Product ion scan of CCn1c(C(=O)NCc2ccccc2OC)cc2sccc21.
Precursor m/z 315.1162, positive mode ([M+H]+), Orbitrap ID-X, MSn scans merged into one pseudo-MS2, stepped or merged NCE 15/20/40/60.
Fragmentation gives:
abundant (> 30 %): 65.0385 [C5H5+], 91.0542 [C7H7+], 121.0647 [C8H9O+], 178.0321 [C9H8NOS+]. less abundant (5–30 %): 93.0698 [C7H9+], 94.9950, 109.0648 [C7H9O+], 117.0573 [C8H7N+], 119.0603, 122.0059 [C6H4NS+], 123.0262, 150.0371 [C8H8NS+], 160.0215 [C9H6NS+], 164.0528, 207.0588 [C10H11N2OS+], 315.1154 [C17H19N2O2S+]. low abundance (≤ 5 %): 134.0058 [C7H4NS+], 136.0214 [C7H6NS+], 149.0293 [C8H7NS+], 152.0527 [C8H10NS+].
